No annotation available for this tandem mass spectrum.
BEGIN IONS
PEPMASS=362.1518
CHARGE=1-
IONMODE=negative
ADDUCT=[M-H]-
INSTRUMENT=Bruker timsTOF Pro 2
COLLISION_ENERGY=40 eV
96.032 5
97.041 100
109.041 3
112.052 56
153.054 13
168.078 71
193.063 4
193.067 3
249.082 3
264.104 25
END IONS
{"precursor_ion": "C21H20N3O3-", "fragments": "264.104 C17H14NO2-; 168.078 C7H10N3O2-; 97.041 C4H5N2O-", "formula": "C21H21N3O3", "smiles": "O=C(CN(C)C(=O)Cc1ccc(-c2ccccc2)cc1)Nc1cc(C)on1"}
